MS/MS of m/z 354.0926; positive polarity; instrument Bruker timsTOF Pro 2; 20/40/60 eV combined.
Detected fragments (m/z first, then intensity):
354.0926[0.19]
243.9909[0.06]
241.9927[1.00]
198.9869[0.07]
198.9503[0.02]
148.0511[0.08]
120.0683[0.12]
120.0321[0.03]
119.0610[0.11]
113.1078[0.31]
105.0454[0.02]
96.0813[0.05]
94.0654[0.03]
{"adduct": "[M+H]+", "precursor_ion": "C14H21BrN5O+", "fragments": "241.9927 C8H9BrN3O+; 120.0683 C7H8N2+; 113.1078 C6H13N2+", "formula": "C14H20BrN5O", "rdbe": "7", "groups": "secondary amine; aniline nitrogen; urea; pyridine; piperidine; piperazine; aryl bromide", "name": "N-[5-bromo-4-(dimethylamino)pyridin-2-yl]-2,5-diazabicyclo[2.2.2]octane-2-carboxamide", "smiles": "CN(C)c1cc(NC(=O)N2CC3CCC2CN3)ncc1Br"}
